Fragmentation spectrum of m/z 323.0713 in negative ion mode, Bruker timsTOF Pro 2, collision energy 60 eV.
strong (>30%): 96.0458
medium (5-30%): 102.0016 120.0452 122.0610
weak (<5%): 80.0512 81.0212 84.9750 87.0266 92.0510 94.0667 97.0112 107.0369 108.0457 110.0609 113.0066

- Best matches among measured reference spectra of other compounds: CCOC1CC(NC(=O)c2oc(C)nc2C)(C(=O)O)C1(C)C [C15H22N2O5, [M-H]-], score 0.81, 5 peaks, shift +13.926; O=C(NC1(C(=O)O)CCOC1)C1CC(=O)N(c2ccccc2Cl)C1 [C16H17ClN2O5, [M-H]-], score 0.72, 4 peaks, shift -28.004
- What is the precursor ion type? [M-H]-
- Candidate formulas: C14H22ClFOS2 (+0.3 ppm), C14H16N2O5S (+1.8 ppm), C9H14ClF5N4O (+2.9 ppm), C20H9FN4 (-7.9 ppm); 86 CHNOPSFCl formulas within 10 ppm
- Formula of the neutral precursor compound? C14H16N2O5S
- Which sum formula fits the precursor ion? C14H15N2O5S-
- Annotated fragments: 122.0610 C7H8NO-, 120.0452 C7H6NO-, 113.0066 C5H5OS-, 102.0016 C3H4NOS-, 96.0458 C5H6NO-
- Tentative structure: CC12CCC(=O)N1C(C(=O)NCc1ccc(C(=O)O)o1)CS2
- Identify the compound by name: 5-[({7a-methyl-5-oxo-hexahydropyrrolo[2,1-b][1,3]thiazol-3-yl}formamido)methyl]furan-2-carboxylic acid
